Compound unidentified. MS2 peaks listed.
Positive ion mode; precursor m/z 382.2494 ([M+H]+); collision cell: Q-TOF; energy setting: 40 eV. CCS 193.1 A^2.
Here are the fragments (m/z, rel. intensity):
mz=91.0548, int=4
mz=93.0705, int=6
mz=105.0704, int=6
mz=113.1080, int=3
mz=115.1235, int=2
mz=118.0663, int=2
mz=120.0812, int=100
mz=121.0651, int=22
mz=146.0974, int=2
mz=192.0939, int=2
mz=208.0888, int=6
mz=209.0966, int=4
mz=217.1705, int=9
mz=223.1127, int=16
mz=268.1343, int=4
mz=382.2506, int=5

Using [M+H]+, the arithmetic 382.2494 - 1.0073 gives 381.2421 Da for M.
10 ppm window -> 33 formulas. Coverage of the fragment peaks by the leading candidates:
C23H31N3O2 +1.3 ppm, 100%
C20H32FN3O3 -1.7 ppm, 87%
C18H32ClN7 +3.5 ppm, 94%
C16H28FN9O +5.3 ppm, 89%
Best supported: C23H31N3O2, mass error +1.3 ppm, RDBE 10.
Main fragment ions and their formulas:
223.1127 C16H15O+, loss of C7H17N3O
217.1705 C14H21N2+, loss of C9H11NO2
121.0651 C8H9O+, loss of C15H23N3O
120.0812 C8H10N+, loss of C15H22N2O2
105.0704 C8H9+, loss of C15H23N3O2
Fragment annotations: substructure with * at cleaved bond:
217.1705 *Cc1ccccc1CN1CCN(CC)CC1
121.0651 *Cc1cccc(OC)c1
120.0812 *Cc1ccccc1CN*
105.0704 *Cc1ccccc1C*
Confirmed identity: N-({2-[(4-ethylpiperazin-1-yl)methyl]phenyl}methyl)-2-(3-methoxyphenyl)acetamide, C23H31N3O2, CCN1CCN(Cc2ccccc2CNC(=O)Cc2cccc(OC)c2)CC1
